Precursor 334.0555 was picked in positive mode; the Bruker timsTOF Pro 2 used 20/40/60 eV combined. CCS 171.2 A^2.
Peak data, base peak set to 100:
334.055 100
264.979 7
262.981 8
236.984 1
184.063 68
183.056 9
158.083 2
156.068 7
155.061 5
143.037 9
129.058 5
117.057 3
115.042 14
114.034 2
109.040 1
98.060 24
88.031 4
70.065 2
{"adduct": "[M+H]+", "formula": "C15H16BrN3O", "name": "1-(4-bromophenyl)-5-methyl-3-(pyrrolidine-1-carbonyl)-1H-pyrazole", "smiles": "Cc1cc(C(=O)N2CCCC2)nn1-c1ccc(Br)cc1"}
